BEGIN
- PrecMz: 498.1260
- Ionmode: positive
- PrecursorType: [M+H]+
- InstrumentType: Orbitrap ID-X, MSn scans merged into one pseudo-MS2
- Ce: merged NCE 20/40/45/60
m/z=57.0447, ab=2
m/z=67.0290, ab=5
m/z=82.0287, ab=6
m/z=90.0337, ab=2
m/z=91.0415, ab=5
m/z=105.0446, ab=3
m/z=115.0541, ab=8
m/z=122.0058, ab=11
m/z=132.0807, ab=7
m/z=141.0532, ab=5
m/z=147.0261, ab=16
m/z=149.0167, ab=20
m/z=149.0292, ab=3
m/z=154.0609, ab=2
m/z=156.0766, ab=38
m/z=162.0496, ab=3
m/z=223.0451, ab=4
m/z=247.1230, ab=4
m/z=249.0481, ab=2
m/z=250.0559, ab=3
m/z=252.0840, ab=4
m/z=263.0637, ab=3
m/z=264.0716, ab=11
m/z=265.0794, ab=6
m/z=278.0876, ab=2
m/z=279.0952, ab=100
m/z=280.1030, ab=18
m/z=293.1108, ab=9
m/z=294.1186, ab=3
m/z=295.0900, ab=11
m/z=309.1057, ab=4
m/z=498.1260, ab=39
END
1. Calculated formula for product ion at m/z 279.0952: C17H15N2S+
2. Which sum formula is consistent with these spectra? C23H23N5O4S2
3. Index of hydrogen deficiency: 15
4. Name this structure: N-(2,6-dimethoxypyrimidin-4-yl)-4-{[4-(4-ethylphenyl)-1,3-thiazol-2-yl]amino}benzenesulfonamide
5. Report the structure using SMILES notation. CCc1ccc(-c2csc(Nc3ccc(S(=O)(=O)Nc4cc(OC)nc(OC)n4)cc3)n2)cc1
